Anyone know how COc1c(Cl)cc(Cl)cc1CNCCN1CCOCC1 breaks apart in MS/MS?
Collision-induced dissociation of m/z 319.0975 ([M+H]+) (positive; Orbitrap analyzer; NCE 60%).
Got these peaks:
	114.0912 100
	188.9869 36
	70.0649 29
	158.9762 18
	125.0151 11
	84.0806 11
	160.9919 10
	42.0338 7
